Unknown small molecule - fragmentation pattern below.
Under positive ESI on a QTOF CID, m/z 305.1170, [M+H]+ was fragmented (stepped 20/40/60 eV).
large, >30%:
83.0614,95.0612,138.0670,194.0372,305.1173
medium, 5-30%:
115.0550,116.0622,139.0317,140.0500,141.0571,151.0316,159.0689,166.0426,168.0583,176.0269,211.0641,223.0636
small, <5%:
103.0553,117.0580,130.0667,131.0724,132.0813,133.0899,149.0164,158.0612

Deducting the [M+H]+ adduct from the precursor gives 305.1170 - 1.0073 = 304.1097 Da.
Accurate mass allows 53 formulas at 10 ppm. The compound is C15H17ClN4O (+2.1 ppm, 9 rings plus double bonds).
Product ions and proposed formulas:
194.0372 C10H9ClNO+, loss of C5H9N3
176.0269 C10H7ClN+, loss of C5H11N3O
168.0583 C9H11ClN+, loss of C6H7N3O
151.0316 C9H8Cl+, loss of C6H10N4O
138.0670 C6H8N3O+, loss of C9H10ClN
95.0612 C5H7N2+, loss of C10H11ClN2O
83.0614 C4H7N2+, loss of C11H11ClN2O
Fragment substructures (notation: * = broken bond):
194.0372 *C(=O)N1CCc2cc(Cl)ccc2C1
168.0583 *N1CCc2cc(Cl)ccc2C1
151.0316 *CCc1cc(Cl)ccc1C*
138.0670 *C(=O)NCc1c[nH]nc1C
Correct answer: C1CN(C(=O)NCc2c[nH]nc2C)Cc2ccc(Cl)cc21 with formula C15H17ClN4O
Closely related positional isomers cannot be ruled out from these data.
